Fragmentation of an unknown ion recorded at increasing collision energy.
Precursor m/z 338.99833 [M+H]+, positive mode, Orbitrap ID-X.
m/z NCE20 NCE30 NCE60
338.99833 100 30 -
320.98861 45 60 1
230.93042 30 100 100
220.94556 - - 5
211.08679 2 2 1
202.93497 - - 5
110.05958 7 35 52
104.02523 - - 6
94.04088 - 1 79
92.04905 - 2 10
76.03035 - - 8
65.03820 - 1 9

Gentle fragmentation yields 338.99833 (C13H12IN2O+) as the main ion, while stronger fragmentation makes 230.93042 (C7H4IO+) the main ion.
{"fragments": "320.98861 C13H10IN2+, 230.93042 C7H4IO+, 92.04905 C6H6N+", "formula": "C13H11IN2O", "smiles": "Cc1cccnc1NC(=O)c1ccccc1I"}
